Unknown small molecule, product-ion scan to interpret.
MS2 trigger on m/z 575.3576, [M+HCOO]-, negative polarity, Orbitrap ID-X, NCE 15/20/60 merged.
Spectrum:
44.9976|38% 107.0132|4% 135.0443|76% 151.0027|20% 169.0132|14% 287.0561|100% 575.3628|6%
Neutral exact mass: 530.3607. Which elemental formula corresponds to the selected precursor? C33H51O8-. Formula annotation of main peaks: 135.0443 C8H7O2-, 107.0132 C6H3O2-, 44.9976 CHO2-. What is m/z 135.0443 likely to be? C8H7O2-. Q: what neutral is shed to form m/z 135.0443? C25H44O6. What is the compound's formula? C32H50O6. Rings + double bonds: 8. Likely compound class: Prenol lipids. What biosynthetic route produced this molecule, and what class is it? Terpenoids > Triterpenoids. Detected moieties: ester; ketone; alcohol; steroid-type tetracycle. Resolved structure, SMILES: CC(=O)OC(C1CC(C)C2=C3CC(O)C4C5(C)CCC(=O)C(C)(C)C5CCC4(C)C3(C)CC2O1)C(C)(C)O. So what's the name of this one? Alisol F 24-acetate. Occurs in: Phellodendron amurense.
